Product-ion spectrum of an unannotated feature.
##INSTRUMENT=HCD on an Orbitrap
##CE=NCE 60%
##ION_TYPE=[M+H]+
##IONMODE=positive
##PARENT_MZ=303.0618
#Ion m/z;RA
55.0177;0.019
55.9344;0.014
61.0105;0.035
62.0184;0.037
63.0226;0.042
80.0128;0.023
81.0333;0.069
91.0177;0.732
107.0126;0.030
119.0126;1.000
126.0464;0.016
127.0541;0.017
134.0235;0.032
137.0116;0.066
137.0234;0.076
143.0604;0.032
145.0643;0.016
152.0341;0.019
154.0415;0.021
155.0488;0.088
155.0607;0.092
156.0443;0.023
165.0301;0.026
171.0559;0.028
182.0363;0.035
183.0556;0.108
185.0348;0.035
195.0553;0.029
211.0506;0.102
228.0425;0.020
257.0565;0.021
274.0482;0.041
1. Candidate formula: C14H10N2O6
2. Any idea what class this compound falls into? Azobenzenes
3. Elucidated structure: Oc1ccc(N=Nc2ccc(O)c(C(=O)O)c2)cc1C(=O)O
4. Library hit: Olsalazine
